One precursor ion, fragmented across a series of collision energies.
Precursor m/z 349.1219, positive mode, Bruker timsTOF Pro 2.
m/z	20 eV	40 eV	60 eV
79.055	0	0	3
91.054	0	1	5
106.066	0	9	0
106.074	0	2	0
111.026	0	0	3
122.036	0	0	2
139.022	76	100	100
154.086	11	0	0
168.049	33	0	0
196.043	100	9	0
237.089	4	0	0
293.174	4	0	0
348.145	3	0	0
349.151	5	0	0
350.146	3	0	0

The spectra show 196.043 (C9H10NO2S+) as the strongest signal at low energy, with 139.022 (C7H7OS+) taking its place at high energy.
- Adduct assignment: [M+H]+
- Which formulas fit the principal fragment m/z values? 196.043 C9H10NO2S+, 168.049 C8H10NOS+, 154.086 C8H12NO2+, 139.022 C7H7OS+
- Chemical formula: C17H20N2O4S
- Annotated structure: COc1cc(NC(=O)CNC(=O)c2cc(C)c(C)s2)cc(OC)c1
